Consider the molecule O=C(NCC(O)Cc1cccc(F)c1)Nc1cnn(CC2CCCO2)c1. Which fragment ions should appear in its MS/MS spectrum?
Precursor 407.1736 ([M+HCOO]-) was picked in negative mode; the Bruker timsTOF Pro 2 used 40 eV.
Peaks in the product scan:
large: 84.0092 [C3H2NO2-] 109.0463 [C7H6F-]
medium: 108.0196 [C4H2N3O-] 150.0718 [C9H9FN-] 166.0991 [C8H12N3O-] 176.0511 194.0620 [C10H9FNO2-] 251.1154 [C11H15N4O3-]
Collision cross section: 203.6
